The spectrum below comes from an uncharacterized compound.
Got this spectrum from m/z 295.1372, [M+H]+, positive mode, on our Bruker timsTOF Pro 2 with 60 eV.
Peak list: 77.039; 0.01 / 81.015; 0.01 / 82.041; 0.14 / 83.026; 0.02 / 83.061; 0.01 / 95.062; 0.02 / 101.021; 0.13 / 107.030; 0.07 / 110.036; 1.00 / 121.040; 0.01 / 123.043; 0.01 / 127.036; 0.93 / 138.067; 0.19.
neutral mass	294.1292
fragments	138.067 C6H8N3O+, 127.036 C7H5F2+, 110.036 C4H4N3O+
formula	C14H16F2N4O
groups	urea; benzene ring; pyrazole; aryl fluoride
smiles	c1c(NC(=O)N(C)Cc2ccc(F)cc2F)cnn1CC
